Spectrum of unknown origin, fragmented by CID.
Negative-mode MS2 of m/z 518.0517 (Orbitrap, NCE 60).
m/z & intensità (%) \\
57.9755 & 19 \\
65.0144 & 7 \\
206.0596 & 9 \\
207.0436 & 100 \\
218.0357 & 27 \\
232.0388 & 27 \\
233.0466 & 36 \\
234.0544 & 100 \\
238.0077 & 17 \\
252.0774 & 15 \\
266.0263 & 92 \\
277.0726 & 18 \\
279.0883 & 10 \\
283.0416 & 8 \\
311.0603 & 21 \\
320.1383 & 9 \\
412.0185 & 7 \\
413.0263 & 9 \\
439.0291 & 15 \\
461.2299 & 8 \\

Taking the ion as [M-H]-, the neutral mass is 518.0517 + 1.0073 = 519.0590 Da.
Got 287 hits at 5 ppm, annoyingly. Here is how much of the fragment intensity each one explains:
C18H17F3N5O6PS +0.1 ppm, 97%
C25H18ClN5O2S2 -0.1 ppm, 96%
C24H18N5O3PS2 +0.2 ppm, 97%
C16H19F5N5O3PS2 +0.5 ppm, 99%
Equal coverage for C25H18ClN5O2S2 and C16H19F5N5O3PS2 in the MS/MS; the formula we report is C25H18ClN5O2S2 (-0.1 ppm, RDBE 19).
Major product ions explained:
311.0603 C15H11N4O2S-, loss of C10H6ClNS
279.0883 C15H11N4O2-, loss of C10H6ClNS2
252.0774 C14H10N3O2-, loss of C11H7ClN2S2
218.0357 C13H4N3O-, loss of C12H13ClN2OS2
206.0596 C12H6N4-, loss of C13H11ClNO2S2
Chemical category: Phenylpyridines
The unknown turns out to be Capadenoson; its formula is C25H18ClN5O2S2 and its SMILES is N#Cc1c(N)nc(SCc2csc(-c3ccc(Cl)cc3)n2)c(C#N)c1-c1ccc(OCCO)cc1.
